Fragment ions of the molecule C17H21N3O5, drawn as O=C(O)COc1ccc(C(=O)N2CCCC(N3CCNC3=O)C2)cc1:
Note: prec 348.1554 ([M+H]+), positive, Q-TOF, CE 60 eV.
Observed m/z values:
[121.029, 100](C7H5O2+) [179.034, 20](C9H7O4+) [93.034, 19](C6H5O+) [109.029, 4] [65.039, 3](C5H5+) [77.039, 3](C6H5+) [92.026, 2]
CCS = 183.2
